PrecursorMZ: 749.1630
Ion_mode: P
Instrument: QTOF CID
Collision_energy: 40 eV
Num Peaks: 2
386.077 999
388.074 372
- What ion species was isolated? [2M+Na]+
- Identify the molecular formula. C18H18ClNO5
